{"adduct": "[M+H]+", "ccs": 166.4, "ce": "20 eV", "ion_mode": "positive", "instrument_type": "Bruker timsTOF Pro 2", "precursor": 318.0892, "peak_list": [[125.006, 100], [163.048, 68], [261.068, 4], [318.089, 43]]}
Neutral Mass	317.0810
Formula	C13H14F3N3OS
Smiles	Cc1ccsc1C(=O)N(C)Cc1nccn1CC(F)(F)F
Name	N,3-dimethyl-N-{[1-(2,2,2-trifluoroethyl)-1H-imidazol-2-yl]methyl}thiophene-2-carboxamide
